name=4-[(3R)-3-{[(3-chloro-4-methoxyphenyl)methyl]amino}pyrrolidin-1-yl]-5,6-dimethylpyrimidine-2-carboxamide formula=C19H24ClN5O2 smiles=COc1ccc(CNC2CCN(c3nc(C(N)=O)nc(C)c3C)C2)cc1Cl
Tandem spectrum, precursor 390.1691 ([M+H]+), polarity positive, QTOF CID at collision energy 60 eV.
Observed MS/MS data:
30-100%: 155.027 [C8H8ClO+] | 5-30%: 77.040 [C6H5+], 105.034 [C7H5O+]
Collision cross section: 194.2
